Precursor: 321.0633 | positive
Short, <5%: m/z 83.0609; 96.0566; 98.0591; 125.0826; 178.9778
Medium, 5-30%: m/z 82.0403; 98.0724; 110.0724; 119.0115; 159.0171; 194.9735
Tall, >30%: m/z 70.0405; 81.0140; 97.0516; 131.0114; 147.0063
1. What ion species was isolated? [M+H]+
2. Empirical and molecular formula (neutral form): C11H11F3N4O2S
3. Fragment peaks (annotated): 131.0114 C6H2F3+, 82.0403 C3H4N3+, 70.0405 C2H4N3+
4. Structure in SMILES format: CCn1cnnc1CNS(=O)(=O)c1ccc(F)c(F)c1F
5. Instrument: Bruker timsTOF Pro 2
6. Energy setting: 60 eV
7. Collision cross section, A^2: 164.6
